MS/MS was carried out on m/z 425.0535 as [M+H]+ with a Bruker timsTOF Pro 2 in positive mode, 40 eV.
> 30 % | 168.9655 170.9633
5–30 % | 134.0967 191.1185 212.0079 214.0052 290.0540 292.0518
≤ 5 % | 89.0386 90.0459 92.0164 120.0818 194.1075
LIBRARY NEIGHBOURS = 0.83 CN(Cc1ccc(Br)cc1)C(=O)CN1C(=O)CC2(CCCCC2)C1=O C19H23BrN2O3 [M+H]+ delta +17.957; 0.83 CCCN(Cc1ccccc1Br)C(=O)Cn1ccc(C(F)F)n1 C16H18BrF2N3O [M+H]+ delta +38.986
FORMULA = C18H21BrN2O3S
PRECURSOR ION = C18H22BrN2O3S+
SMILES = Cc1cccc(C)c1NC(=O)CN(C)S(=O)(=O)Cc1cccc(Br)c1
